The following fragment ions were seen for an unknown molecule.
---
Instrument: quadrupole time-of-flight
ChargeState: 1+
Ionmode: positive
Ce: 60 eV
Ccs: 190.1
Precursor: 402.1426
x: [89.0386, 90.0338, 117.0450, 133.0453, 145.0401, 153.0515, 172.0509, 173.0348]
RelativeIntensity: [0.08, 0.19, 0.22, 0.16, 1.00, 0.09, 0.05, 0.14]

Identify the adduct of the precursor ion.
[M+H]+
neutral_monoisotopic_mass:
401.1351
Calculated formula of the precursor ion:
C21H19F3N3O2+
What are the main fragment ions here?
145.0401 C8H5N2O+; 117.0450 C7H5N2+; 90.0338 C6H4N+
Label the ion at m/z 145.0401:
C8H5N2O+
What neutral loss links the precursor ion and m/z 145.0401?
C13H14F3NO
What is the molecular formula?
C21H18F3N3O2
How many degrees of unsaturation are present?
13
What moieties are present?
amide, benzene ring, trifluoromethyl
Q: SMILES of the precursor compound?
CC(c1cccc(C(F)(F)F)c1)N(C(=O)c1n[nH]c2ccccc2c1=O)C1CC1
